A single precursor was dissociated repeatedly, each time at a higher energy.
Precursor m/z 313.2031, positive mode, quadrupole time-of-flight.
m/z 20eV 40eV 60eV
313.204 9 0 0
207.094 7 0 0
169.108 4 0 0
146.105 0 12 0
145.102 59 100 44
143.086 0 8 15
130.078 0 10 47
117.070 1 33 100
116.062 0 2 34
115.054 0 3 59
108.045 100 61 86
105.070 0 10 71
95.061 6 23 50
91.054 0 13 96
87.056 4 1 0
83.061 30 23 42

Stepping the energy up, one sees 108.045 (C6H6NO+) lose its lead to 117.070 (C9H9+).
{"adduct": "[M+H]+", "fragments": "145.102 C11H13+, 143.086 C11H11+, 130.078 C10H10+, 117.070 C9H9+, 116.062 C9H8+, 115.054 C9H7+, 108.045 C6H6NO+, 105.070 C8H9+", "formula": "C18H24N4O", "smiles": "C1CCc2ccccc2C(NC(=O)N(C)Cc2cnn(C)c2)C1"}
